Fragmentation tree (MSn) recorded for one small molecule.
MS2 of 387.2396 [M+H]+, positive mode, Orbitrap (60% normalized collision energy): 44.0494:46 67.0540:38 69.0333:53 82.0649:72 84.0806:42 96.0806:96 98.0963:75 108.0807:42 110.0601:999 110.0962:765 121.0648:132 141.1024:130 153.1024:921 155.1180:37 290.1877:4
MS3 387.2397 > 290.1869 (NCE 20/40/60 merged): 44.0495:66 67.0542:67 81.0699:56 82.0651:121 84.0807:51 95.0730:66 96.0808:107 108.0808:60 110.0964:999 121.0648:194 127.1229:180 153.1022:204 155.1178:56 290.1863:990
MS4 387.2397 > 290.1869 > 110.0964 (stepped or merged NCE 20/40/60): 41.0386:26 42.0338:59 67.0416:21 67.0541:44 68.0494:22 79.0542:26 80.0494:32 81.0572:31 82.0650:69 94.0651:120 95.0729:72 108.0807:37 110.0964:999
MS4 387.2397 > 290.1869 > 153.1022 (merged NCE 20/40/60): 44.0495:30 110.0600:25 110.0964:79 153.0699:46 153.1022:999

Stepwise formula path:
C21H31N4O3+ -(C5H7NO)-> C16H24N3O2+ -(C9H12N2O2)-> C7H12N+
C21H31N4O3+ -(C5H7NO)-> C16H24N3O2+ -(C8H11NO)-> C8H13N2O+
{"formula": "C21H30N4O3", "smiles": "c1(CO)cccc(CNC(=O)NCC2CCN(Cc3nc(C)c(C)o3)CC2)c1"}
